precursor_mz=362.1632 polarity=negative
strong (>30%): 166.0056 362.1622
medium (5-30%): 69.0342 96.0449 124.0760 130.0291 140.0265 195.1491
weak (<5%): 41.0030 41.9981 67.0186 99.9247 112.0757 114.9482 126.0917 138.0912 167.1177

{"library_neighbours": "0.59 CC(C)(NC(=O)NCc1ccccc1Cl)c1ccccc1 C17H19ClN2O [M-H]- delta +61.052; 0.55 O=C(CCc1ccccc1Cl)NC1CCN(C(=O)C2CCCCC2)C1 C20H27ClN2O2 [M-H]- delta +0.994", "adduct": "[M-H]-", "candidate_formulas": "C16H30Cl2F3N (-0.7 ppm), C12H23ClFN9O (+1.8 ppm), C19H26ClN3O2 (-2.4 ppm), C12H22F5N5O2 (+3.1 ppm); 28 CHNOPSFCl formulas within 5 ppm", "formula": "C19H26ClN3O2", "fragments": "195.1491 C11H19N2O-; 166.0056 C8H5ClNO-; 130.0291 C8H4NO-; 124.0760 C7H10NO-; 96.0449 C5H6NO-", "diagnostic_ions": "41.9981 = cyanate", "smiles": "Cc1ccc(Cl)cc1NC(=O)N1CCC(CC(=O)N2CCCC2)CC1", "name": "N-(5-CHLORO-2-METHYLPHENYL)-4-[2-OXO-2-(PYRROLIDIN-1-YL)ETHYL]PIPERIDINE-1-CARBOXAMIDE", "instrument": "Orbitrap ID-X, MSn scans merged into one pseudo-MS2", "collision_energy": "merged NCE 20/40/45/60"}
